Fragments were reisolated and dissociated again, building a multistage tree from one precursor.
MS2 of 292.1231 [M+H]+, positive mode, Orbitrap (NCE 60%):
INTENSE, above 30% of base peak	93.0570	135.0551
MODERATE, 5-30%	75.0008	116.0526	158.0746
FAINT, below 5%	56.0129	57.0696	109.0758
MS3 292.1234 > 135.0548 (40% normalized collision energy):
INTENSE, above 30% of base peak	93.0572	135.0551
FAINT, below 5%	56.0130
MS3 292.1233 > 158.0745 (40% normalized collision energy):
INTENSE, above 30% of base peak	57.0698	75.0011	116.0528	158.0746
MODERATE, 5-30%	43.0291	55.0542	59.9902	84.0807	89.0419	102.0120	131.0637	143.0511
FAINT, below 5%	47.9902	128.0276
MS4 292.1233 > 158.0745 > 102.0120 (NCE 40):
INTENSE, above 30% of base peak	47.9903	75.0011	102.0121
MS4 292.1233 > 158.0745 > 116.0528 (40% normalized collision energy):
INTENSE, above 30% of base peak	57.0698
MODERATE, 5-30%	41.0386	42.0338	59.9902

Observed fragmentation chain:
C13H18N5OS+ -(C6H11N3S)-> C7H7N2O+
C13H18N5OS+ -(C7H6N2O)-> C6H12N3S+ -(C4H8)-> C2H4N3S+
C13H18N5OS+ -(C7H6N2O)-> C6H12N3S+ -(CH2N2)-> C5H10NS+
- What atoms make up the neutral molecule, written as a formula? C13H17N5OS
- Identity: 3-(3-tert-butyl-1,2,4-thiadiazol-5-yl)-1-[(pyridin-3-yl)methyl]urea
- Please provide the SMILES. C(NC(=O)Nc1nc(C(C)(C)C)ns1)c1cccnc1
